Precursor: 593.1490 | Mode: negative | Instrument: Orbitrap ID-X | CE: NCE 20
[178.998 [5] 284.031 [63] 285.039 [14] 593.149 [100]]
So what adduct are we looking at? [M-H]-. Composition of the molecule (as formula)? C27H30O15. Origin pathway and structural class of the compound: Shikimates and Phenylpropanoids / Flavonoids. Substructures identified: phenol, alcohol, glycoside, benzene ring. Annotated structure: CC1OC(OC2C(Oc3cc(O)c4c(=O)c(O)c(-c5ccc(O)cc5)oc4c3)OC(CO)C(O)C2O)C(O)C(O)C1O. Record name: kaempferol-7-O-hexosyl(1-2)deoxyhexoside.
